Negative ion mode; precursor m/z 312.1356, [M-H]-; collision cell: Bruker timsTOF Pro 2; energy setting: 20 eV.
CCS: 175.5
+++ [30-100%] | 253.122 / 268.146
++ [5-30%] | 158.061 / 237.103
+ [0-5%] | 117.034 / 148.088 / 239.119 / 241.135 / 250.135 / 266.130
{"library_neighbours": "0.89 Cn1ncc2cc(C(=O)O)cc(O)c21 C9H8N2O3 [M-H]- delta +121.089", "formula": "C17H19N3O3", "fragments": "268.146 C16H18N3O-, 237.103 C15H13N2O-, 158.061 C10H8NO-", "neutral_losses": "CO2 (carbon dioxide) to 268.146", "smiles": "CCn1cc(CN(C)Cc2c(C(=O)O)oc3ccccc23)cn1", "name": "3-({[(1-ethyl-1H-pyrazol-4-yl)methyl](methyl)amino}methyl)-1-benzofuran-2-carboxylic acid"}
